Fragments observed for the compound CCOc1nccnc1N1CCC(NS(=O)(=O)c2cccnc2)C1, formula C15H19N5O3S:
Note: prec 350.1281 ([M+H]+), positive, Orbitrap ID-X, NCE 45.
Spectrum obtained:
above 30% of base peak	124.050	163.074	164.082
5-30%	97.039	125.058	135.055	136.050	146.071	147.055	152.082	153.089	162.066	179.092	190.097	191.105	192.113	322.097
below 5%	68.049	78.034	177.077
